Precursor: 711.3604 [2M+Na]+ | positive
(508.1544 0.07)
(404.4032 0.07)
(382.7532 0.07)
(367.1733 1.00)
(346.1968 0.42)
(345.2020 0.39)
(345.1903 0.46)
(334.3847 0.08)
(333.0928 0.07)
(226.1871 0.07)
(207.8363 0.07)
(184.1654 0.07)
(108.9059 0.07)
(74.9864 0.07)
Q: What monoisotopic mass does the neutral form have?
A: 344.1848
Q: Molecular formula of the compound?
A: C18H24N4O3
Q: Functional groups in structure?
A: amide; pyridine
Q: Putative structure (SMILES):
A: c1cncc(-c2noc(CN(C)C(=O)C3CCCOC3C(C)C)n2)c1
Q: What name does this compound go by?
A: rac-(2R,3R)-N-methyl-2-(propan-2-yl)-N-{[3-(pyridin-3-yl)-1,2,4-oxadiazol-5-yl]methyl}oxane-3-carboxamide
Q: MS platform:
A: Bruker timsTOF Pro 2
Q: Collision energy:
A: 40 eV
Q: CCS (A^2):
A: 243.9
